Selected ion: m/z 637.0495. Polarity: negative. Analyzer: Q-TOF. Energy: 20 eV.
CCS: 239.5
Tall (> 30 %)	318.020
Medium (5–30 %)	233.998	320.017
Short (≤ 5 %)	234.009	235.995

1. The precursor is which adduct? [2M-H]-
2. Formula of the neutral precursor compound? C12H14ClNO5S
3. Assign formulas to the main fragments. 318.020 C12H13ClNO5S-
4. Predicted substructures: carboxylic acid; sulfonamide; benzene ring; morpholine; aryl chloride
5. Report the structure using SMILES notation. O=C(O)CC1CN(S(=O)(=O)c2ccc(Cl)cc2)CCO1
